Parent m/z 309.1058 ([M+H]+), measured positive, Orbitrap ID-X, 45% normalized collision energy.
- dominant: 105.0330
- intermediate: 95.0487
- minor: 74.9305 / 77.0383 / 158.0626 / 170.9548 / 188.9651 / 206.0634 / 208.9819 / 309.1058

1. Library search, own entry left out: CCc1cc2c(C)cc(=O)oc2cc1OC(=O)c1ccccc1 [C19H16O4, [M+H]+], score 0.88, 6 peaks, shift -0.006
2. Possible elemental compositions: C18H16N2OS (+0.6 ppm), C9H20Cl2F2N4O (+1.0 ppm), C7H16ClF3N6O2 (+3.2 ppm); 26 CHNOPSFCl formulas within 5 ppm
3. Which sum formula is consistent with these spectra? C18H16N2OS
4. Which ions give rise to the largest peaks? 105.0330 C7H5O+
5. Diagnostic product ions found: 105.0330 = benzoyl
6. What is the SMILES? c1ccccc1C(=O)n1cc(C)n(-c2ccc(C)cc2)c1=S
7. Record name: 1-benzoyl-4-methyl-3-(4-methylphenyl)-1,3-dihydro-2H-imidazole-2-thione
